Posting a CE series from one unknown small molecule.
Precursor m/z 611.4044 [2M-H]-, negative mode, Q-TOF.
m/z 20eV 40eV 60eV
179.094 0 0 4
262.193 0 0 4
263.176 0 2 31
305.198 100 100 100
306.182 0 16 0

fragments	305.198 C16H25N4O2-
formula	C16H26N4O2
smiles	CCCC(C(=O)N1CCC(c2cc(O)nc(N)n2)C1)C(C)C
